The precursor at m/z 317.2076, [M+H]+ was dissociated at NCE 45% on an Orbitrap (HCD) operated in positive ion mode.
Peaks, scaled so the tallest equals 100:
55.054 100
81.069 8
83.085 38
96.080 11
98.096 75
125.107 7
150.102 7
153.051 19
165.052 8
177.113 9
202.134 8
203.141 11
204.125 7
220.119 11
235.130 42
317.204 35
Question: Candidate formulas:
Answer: C16H32N2S2 (-1.2 ppm), C15H28N2O5 (+1.6 ppm), C16H24N6O (-2.6 ppm), C18H27F3O (-3.4 ppm), C18H33ClS (+3.7 ppm); 8 CHNOPSFCl formulas within 5 ppm
Question: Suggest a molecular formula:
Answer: C16H24N6O
Question: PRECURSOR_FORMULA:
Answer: C16H25N6O+
Question: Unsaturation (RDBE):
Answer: 8
Question: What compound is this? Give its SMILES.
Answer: C1CCCN(c2nc3nonc3nc2N2CCCCCC2)CC1
Question: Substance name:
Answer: 5,6-di(1-azepanyl)[1,2,5]oxadiazolo[3,4-b]pyrazine
